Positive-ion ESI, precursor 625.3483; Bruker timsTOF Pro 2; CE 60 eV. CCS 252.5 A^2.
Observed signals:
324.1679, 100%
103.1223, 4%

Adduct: [2M+Na]+
Neutral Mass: 301.1790
Precursor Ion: C34H46N6NaO4+
Fragments: 324.1679 C17H23N3NaO2+
Formula: C17H23N3O2
Rdbe: 8
Groups: amide; primary amine; secondary amine; benzene ring; pyrrolidine
Smiles: NC1CN(C(=O)c2cccc3c2OCCNC3)CC12CCC2
